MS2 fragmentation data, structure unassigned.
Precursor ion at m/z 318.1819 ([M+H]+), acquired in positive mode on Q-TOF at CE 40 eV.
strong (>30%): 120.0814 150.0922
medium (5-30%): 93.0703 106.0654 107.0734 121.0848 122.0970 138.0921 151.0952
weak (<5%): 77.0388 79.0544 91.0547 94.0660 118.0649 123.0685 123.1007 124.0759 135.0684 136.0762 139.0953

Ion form [M+H]+; neutral M computed as 318.1819 - 1.0073 = 317.1746.
The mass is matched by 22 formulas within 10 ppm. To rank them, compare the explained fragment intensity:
C11H24N7O2P +5.4 ppm, 94%
C14H24FN3O4 -1.5 ppm, 93%
C17H23N3O3 +2.2 ppm, 93%
Coverage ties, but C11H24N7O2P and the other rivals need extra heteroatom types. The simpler C17H23N3O3 is right (+2.2 ppm; RDBE 8).
Key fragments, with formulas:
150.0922 C9H12NO+, loss of C8H12N2O2
138.0921 C8H12NO+, loss of C9H12N2O2
122.0970 C8H12N+, loss of C9H12N2O3
120.0814 C8H10N+, loss of C9H14N2O3
107.0734 C7H9N+, loss of C10H15N2O3
106.0654 C7H8N+, loss of C10H16N2O3
77.0388 C6H5+, loss of C11H19N3O3
Suggested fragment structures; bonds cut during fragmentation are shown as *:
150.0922 *Cc1c(C)cc(C)nc1OC
138.0921 *c1c(C)cc(C)nc1OC
122.0970 *Cc1c(C)cc(C)nc1*
120.0814 *Cc1c(C)cc(C)nc1*
The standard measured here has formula C17H23N3O3 and structure C1(=O)CC(C(=O)NCc2c(C)cc(C)nc2OC)CN1C1CC1.
